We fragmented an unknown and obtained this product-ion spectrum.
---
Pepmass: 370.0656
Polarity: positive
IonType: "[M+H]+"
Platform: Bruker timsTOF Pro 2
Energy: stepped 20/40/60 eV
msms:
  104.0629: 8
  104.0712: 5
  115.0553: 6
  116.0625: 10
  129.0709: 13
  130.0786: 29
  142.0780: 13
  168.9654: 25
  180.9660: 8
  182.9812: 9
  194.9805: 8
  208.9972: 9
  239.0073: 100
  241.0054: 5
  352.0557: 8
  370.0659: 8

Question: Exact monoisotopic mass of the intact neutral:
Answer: 369.0576
Question: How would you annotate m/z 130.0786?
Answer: C10H10+
Question: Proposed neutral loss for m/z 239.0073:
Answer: C5H9NO3
Question: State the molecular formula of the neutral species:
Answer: C16H20BrNO4
Question: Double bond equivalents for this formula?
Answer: 7
Question: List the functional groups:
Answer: carboxylic acid, amide, benzene ring, aryl bromide
Question: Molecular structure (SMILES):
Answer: C1COCCC1(C(=O)N(C)CCC(=O)O)c1cccc(Br)c1
Question: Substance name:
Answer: 3-{1-[4-(3-bromophenyl)oxan-4-yl]-N-methylformamido}propanoic acid
